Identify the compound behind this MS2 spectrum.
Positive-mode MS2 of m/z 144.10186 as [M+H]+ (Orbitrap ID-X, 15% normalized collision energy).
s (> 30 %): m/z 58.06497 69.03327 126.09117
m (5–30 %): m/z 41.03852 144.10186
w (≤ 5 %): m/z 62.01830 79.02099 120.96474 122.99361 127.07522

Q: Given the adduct [M+H]+, what is the neutral mass? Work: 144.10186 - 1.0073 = 143.0946 Da.
Just C7H13NO2 matches inside 5 ppm; mass error -0.3 ppm, RDBE 2.
Fragment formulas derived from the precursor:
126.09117 C7H12NO+, loss of water (H2O)
69.03327 C4H5O+, loss of C3H9NO
58.06497 C3H8N+, loss of C4H6O2
41.03852 C3H5+, loss of C4H9NO2
Substructure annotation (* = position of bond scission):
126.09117 *C(C)CNC(=O)C(=C)C
69.03327 *C(=O)C(=C)C
58.06497 *NCC(*)C
The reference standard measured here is N-(2-Hydroxypropyl)methacrylamide, C7H13NO2, C=C(C)C(=O)NCC(C)O.
Compound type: Organic acids and derivatives > Carboxylic acids and derivatives > Carboxylic acid derivatives
